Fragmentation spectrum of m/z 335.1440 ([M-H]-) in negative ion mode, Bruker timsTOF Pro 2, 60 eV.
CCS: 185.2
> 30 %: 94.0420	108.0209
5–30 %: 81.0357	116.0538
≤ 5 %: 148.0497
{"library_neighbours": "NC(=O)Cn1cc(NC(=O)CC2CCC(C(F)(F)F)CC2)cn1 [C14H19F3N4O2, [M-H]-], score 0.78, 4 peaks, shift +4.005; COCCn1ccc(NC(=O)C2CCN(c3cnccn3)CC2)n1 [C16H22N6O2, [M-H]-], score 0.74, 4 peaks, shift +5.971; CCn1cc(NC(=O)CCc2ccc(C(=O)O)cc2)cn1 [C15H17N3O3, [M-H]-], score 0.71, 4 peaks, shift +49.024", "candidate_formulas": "C15H18F2N6O (+0.8 ppm), C14H22F2N2O5 (+4.8 ppm), C14H25F5OS (-10.0 ppm); 51 CHNOPSFCl formulas within 10 ppm", "formula": "C15H18F2N6O", "precursor_ion": "C15H17F2N6O-", "fragments": "148.0497 C7H6N3O-; 108.0209 C4H2N3O-; 81.0357 C5H5O-", "groups": "amide; piperidine; pyrazole", "smiles": "O=C(Nc1ccn(CC(F)F)n1)C1CCN(c2cnccn2)CC1", "name": "N-[1-(2,2-difluoroethyl)-1H-pyrazol-3-yl]-1-(pyrazin-2-yl)piperidine-4-carboxamide"}
